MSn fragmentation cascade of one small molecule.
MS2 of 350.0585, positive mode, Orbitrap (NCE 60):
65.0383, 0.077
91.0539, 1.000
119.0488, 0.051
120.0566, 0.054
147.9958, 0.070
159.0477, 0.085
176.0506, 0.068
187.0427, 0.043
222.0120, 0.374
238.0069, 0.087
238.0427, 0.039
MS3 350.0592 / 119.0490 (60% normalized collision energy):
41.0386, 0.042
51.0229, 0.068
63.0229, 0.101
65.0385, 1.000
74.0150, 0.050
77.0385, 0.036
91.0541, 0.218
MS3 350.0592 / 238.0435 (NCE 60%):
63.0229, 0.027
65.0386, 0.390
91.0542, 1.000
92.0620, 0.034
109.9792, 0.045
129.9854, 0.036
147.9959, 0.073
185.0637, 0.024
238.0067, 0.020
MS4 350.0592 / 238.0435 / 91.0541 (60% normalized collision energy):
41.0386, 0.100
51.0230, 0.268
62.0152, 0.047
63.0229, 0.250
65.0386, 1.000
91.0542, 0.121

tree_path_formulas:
C17H14ClFNO4+, minus C9H7ClFNO3 gives C8H7O+
C17H14ClFNO4+, minus C5H4O3 gives C12H10ClFNO+, minus C5H3ClFNO gives C7H7+
1. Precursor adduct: [M+H]+
2. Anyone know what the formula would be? C17H13ClFNO4
3. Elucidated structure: CC(Oc1ccc(Oc2ncc(Cl)cc2F)cc1)C(=O)OCC#C
4. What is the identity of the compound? Clodinafop-Propargyl
